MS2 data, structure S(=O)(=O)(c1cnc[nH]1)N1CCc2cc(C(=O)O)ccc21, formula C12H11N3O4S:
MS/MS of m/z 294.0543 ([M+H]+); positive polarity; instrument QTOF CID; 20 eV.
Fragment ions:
118.065,"3" [C8H8N+] 119.073,"12" [C8H9N+] 146.060,"4" [C9H8NO+] 162.056,"4" [C9H8NO2+] 163.063,"100" [C9H9NO2+] 250.065,"4" [C11H12N3O2S+] 276.044,"7" [C12H10N3O3S+] 294.055,"3" [C12H12N3O4S+]
Ion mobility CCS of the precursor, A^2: 169.6
